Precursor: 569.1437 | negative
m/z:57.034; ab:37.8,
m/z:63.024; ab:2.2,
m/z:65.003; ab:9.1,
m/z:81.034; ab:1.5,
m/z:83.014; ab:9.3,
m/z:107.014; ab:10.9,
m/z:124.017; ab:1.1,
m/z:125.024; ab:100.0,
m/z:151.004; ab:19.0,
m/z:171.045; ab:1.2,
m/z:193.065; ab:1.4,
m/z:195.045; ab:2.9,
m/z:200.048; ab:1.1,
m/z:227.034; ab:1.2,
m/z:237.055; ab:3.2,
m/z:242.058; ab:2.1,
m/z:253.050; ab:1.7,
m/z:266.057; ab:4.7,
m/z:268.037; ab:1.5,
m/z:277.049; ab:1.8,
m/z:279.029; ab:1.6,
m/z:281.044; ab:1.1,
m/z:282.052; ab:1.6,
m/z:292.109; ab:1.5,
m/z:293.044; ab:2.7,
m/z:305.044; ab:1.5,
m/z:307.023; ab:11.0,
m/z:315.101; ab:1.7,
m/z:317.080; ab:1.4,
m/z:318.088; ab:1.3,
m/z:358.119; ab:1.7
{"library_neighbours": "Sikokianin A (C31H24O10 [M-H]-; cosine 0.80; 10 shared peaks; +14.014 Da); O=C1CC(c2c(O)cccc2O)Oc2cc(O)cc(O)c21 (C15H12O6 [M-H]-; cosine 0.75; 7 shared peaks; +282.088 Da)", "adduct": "[M-H]-", "formula": "C32H26O10", "np_class": "Shikimates and Phenylpropanoids > Flavonoids > Flavanones", "name": "(-)-CHAMAEJASMENIN B", "smiles": "COc1ccc(C2Oc3cc(O)cc(O)c3C(=O)C2C2C(=O)c3c(O)cc(O)cc3OC2c2ccc(OC)cc2)cc1", "instrument": "Orbitrap ID-X", "collision_energy": "60% (normalized)"}
